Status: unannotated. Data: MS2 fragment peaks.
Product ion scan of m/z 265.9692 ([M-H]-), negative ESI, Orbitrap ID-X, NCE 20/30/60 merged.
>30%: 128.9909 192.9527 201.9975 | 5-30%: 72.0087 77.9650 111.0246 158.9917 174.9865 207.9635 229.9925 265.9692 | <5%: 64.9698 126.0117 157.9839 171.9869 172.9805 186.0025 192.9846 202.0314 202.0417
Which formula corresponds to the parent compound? C8H7ClFNO4S
Best-matching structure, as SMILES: O=C(O)CNS(=O)(=O)c1ccc(F)cc1Cl
